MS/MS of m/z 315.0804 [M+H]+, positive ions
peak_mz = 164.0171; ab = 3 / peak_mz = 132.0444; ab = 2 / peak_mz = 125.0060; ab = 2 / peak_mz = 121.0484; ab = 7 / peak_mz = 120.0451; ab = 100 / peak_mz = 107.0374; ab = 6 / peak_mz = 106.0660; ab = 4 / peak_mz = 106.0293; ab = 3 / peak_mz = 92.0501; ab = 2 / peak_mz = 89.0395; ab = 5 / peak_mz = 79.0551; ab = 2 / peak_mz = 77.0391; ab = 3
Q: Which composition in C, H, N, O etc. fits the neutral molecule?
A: C16H14N2O3S
Q: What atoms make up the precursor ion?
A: C16H15N2O3S+
Q: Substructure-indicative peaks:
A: 77.0391 = phenyl
Q: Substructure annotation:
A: amide; alcohol; benzene ring; furan; thiazole
Q: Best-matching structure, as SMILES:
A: Cc1ccc(-c2nc(C(=O)Nc3cccc(CO)c3)cs2)o1
Q: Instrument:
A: Bruker timsTOF Pro 2
Q: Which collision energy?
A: 60 eV
Q: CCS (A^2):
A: 175.6
